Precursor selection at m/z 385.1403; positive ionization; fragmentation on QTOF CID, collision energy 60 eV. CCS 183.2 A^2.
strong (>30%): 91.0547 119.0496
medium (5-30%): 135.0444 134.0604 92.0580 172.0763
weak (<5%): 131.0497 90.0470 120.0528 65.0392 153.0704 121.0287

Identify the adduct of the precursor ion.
[M+H]+
exact_mass_neutral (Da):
384.1321
Candidate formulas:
C14H25ClF4O5 (+0.9 ppm), C13H18ClFN10O (-1.9 ppm), C20H20N2O6 (+2.3 ppm), C16H24F4N2S2 (+3.4 ppm), C9H21F4N6O4P (+8.4 ppm); 129 CHNOPSFCl formulas within 10 ppm
Best-fit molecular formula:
C20H20N2O6
Class-specific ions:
91.0547 = benzyl/tropylium
Which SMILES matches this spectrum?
NC(=O)c1ccccc1OCc1cccc(C(=O)N2CCOCC2C(=O)O)c1
